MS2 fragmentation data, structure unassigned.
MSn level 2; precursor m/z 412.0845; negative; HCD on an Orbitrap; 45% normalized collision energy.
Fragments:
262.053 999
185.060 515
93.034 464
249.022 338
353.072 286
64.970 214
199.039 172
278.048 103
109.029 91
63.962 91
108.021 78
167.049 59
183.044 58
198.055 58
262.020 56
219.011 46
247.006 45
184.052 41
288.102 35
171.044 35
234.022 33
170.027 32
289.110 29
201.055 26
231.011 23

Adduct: [M-H]-
Formula: C21H19NO6S
Smiles: COc1ccccc1Oc1ccc(S(=O)(=O)NCc2ccc(C(=O)O)cc2)cc1
